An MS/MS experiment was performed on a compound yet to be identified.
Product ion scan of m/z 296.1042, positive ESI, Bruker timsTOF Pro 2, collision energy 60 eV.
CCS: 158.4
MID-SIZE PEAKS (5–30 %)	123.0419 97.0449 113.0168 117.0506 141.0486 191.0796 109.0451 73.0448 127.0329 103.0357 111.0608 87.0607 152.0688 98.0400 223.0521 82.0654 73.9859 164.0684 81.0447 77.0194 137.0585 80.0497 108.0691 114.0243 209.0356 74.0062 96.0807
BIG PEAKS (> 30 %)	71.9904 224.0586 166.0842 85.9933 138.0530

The [M+H]+ assignment implies a neutral mass of 296.1042 - 1.0073 = 295.0969 Da.
Tolerance 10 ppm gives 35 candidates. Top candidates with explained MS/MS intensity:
C11H16F3N3OS +1.0 ppm, 98%
C9H13N9OS +1.9 ppm, 88%
C8H17N5O5S +6.4 ppm, 83%
The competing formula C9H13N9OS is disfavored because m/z 73.0448, explained by C11H16F3N3OS as C4H6F+, is not a subformula ion of it.
In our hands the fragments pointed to C11H16F3N3OS: +1.0 ppm, RDBE 4.
The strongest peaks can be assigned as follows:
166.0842 C7H11F3N+, loss of C4H6N2OS
138.0530 C5H7F3N+, loss of C6H10N2OS
123.0419 C5H6F3+, loss of C6H11N3OS
117.0506 C6H7F2+, loss of C5H10FN3OS
113.0168 C4H5N2S+, loss of C7H12F3NO
103.0357 C5H5F2+, loss of C6H12FN3OS
97.0449 C6H6F+, loss of C5H11F2N3OS
85.9933 C2H2N2S+, loss of C9H15F3NO
73.0448 C4H6F+, loss of C7H11F2N3OS
Fragment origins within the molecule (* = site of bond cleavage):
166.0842 *N1CCCC(CC(F)(F)F)C1
85.9933 *c1nsc(*)n1
Verdict: 1-[3-(methoxymethyl)-1,2,4-thiadiazol-5-yl]-3-(2,2,2-trifluoroethyl)piperidine, formula C11H16F3N3OS, SMILES COCc1nsc(N2CCCC(CC(F)(F)F)C2)n1.
